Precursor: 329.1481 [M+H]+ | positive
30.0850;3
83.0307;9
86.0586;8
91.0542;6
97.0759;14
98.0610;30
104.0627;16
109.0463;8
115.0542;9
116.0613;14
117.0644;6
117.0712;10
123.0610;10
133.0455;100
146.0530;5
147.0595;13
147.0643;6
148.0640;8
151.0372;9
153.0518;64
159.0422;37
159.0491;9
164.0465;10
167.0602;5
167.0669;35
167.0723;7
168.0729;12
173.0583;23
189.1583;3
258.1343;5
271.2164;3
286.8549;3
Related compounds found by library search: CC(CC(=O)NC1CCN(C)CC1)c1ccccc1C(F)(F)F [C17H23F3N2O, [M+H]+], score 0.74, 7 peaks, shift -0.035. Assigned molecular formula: C16H19F3N2O2. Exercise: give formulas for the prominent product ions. 173.0583 C9H8F3+; 167.0669 C10H9F2+; 159.0422 C8H6F3+; 147.0595 C10H8F+; 116.0613 C9H8+; 115.0542 C9H7+; 98.0610 C5H8NO+; 97.0759 C5H9N2+. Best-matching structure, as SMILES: CC(CC(=O)N1CCNC(=O)CC1)c1ccc(C(F)(F)F)cc1. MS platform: Bruker timsTOF Pro 2. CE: 60 eV. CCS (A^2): 166.9.
